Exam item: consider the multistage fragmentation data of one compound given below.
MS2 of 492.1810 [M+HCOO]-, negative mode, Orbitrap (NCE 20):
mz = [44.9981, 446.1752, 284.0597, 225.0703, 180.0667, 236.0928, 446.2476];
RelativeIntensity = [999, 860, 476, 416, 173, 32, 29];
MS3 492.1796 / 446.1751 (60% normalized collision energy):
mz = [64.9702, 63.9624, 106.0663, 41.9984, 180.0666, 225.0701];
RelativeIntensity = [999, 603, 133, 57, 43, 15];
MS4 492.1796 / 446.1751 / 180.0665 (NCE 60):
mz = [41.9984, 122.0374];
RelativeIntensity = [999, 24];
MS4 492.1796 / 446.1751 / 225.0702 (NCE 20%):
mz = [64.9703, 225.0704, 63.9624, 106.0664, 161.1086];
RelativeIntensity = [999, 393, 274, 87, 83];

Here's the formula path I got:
C23H30N3O7S-, minus CH2O2 gives C22H28N3O5S-, minus C13H18N2O2S gives C9H10NO3-
C23H30N3O7S-, minus CH2O2 gives C22H28N3O5S-, minus C12H15NO3 gives C10H13N2O2S-
Formula: C22H29N3O5S
Smiles: COc1cc(OC)cc(C(=O)NCCCS(=O)(=O)N2CCN(c3ccccc3)CC2)c1
